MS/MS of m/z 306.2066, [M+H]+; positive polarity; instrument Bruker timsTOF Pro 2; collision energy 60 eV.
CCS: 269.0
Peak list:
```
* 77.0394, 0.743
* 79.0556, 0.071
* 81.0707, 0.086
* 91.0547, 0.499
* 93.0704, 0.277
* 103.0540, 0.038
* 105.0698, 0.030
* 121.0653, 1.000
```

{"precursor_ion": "C18H28NO3+", "formula": "C18H27NO3", "rdbe": "6", "smiles": "Cc1ccc(CNC(=O)C2CCC(O)CC2)c(OC(C)C)c1"}
